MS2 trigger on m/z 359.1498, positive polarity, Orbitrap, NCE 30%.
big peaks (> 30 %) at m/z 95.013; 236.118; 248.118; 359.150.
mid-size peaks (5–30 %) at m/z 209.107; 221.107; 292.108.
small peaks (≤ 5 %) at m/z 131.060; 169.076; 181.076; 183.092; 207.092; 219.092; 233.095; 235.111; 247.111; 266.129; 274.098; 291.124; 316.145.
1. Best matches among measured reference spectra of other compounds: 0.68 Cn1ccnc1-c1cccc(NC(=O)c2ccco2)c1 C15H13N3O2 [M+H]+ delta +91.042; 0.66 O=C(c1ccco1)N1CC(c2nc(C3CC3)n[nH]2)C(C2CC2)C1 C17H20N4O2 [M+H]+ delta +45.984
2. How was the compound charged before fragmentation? [M+H]+
3. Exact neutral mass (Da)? 358.1430
4. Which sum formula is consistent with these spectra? C21H18N4O2
5. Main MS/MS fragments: 292.108 C17H14N3O2+; 248.118 C16H14N3+; 236.118 C15H14N3+; 221.107 C15H13N2+; 95.013 C5H3O2+
6. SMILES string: Cc1ccccc1-n1nc2c(c1-n1cccc1)CN(C(=O)c1ccco1)C2
